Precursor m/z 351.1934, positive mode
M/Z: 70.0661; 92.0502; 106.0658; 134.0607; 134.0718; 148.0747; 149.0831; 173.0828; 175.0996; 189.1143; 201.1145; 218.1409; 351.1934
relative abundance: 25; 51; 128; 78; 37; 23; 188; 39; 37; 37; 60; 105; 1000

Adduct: [M+H]+
Candidate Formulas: C19H22N6O (+1.8 ppm), C18H35ClS2 (-2.1 ppm), C15H27F5O3 (-5.5 ppm); 43 CHNOPSFCl formulas within 10 ppm
Formula: C19H22N6O
Fragments: 218.1409 C11H16N5+; 201.1145 C11H13N4+; 173.0828 C9H9N4+; 149.0831 C7H9N4+; 134.0718 C7H8N3+; 134.0607 C8H8NO+; 106.0658 C7H8N+; 92.0502 C6H6N+
Smiles: Cc1cn2nc(NC3CCN(C(=O)CCc4cccnc4)C3)ccc2n1
Instrument: Bruker timsTOF Pro 2
Collision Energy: stepped 20/40/60 eV
Ccs: 183.6
